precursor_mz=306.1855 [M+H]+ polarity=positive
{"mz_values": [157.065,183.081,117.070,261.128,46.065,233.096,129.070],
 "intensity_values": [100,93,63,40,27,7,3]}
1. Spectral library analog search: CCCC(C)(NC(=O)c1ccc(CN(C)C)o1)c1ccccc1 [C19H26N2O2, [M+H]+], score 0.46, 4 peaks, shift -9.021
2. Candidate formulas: C13H25ClFN5 (-0.1 ppm), C21H23NO (+0.8 ppm), C13H24F5NO (+1.4 ppm), C18H24FNO2 (-2.9 ppm), C13H27N3O3S (+3.0 ppm); 7 CHNOPSFCl formulas within 5 ppm
3. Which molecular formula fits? C21H23NO
4. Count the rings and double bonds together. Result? 11
5. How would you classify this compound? Benzenoids > Naphthalenes
6. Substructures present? tertiary amine, benzene ring
7. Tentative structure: CN(C)C(CCOc1cccc2ccccc12)c1ccccc1
8. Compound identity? Dapoxetine
9. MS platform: Orbitrap ID-X
10. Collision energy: NCE 30
